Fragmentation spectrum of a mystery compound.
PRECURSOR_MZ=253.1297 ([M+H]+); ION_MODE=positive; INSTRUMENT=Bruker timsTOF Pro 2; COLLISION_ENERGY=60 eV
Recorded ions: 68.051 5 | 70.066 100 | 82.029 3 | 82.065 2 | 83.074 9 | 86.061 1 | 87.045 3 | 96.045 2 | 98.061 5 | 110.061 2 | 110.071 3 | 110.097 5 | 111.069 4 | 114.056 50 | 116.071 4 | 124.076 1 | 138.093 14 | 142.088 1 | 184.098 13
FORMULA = C11H16N4O3
SMILES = O=C(O)C1CCCN1C(=O)CCCn1cncn1
